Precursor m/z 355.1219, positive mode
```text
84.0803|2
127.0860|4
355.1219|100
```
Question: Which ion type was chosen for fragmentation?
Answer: [M+H]+
Question: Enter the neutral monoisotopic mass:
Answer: 354.1150
Question: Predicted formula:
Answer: C18H18N4O2S
Question: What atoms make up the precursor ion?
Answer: C18H19N4O2S+
Question: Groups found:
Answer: amide, pyridine, piperidine, thiophene
Question: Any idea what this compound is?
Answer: 1-{2-[3-(PYRIDIN-4-YL)-1,2,4-OXADIAZOL-5-YL]PIPERIDIN-1-YL}-2-(THIOPHEN-3-YL)ETHAN-1-ONE
Question: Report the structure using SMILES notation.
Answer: O=C(Cc1ccsc1)N1CCCCC1c1nc(-c2ccncc2)no1
Question: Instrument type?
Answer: Orbitrap ID-X
Question: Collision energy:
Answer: NCE 20
